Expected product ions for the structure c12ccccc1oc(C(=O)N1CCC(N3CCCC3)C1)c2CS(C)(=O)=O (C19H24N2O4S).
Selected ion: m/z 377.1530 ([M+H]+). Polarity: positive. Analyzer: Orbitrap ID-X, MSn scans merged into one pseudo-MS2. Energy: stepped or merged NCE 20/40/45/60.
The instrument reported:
# mass, Rel. Int.
51.023, 154
68.049, 54
77.038, 299
95.049, 306
96.044, 112
103.054, 526
110.096, 209
131.049, 57
137.107, 169
159.044, 1000
228.102, 137
377.152, 289
